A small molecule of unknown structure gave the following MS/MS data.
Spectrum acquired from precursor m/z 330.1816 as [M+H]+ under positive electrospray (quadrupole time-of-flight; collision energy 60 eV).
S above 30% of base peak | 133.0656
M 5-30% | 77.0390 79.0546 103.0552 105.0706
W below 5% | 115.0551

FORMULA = C18H23N3O3
NAME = 1-[(2,3-dihydro-1-benzofuran-5-yl)methyl]-3-[(3-methyl-1,2,4-oxadiazol-5-yl)methyl]piperidin-3-ol
SMILES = Cc1noc(CC2(O)CCCN(Cc3ccc4c(c3)CCO4)C2)n1
